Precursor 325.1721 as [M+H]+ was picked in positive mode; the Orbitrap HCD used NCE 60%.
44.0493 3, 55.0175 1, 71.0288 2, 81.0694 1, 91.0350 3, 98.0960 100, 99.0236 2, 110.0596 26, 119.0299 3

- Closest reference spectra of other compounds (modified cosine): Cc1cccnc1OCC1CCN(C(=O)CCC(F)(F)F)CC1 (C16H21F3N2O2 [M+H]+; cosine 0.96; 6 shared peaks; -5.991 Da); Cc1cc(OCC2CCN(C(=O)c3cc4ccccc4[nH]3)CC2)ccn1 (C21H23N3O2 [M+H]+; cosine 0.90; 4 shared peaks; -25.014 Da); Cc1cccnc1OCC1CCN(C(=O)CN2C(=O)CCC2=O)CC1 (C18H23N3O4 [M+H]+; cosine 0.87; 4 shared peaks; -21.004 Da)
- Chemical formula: C17H22F2N2O2
- Give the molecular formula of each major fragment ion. 110.0596 C6H8NO+; 98.0960 C6H12N+; 91.0350 C4H5F2+
- Connectivity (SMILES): Cc1cnccc1OCC1CCN(C(=O)C2CC(F)(F)C2)CC1
